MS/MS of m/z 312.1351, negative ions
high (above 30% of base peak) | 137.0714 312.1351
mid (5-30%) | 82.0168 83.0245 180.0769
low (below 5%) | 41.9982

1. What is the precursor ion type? [M-H]-
2. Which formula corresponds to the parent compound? C17H19N3O3
3. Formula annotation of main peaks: 180.0769 C8H10N3O2-; 137.0714 C7H9N2O-; 41.9982 CNO-
4. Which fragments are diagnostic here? 41.9982 = cyanate
5. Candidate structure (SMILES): Cc1ncn(CC(=O)NCC2COc3ccccc32)c(=O)c1C
6. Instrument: Orbitrap ID-X
7. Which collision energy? NCE 20
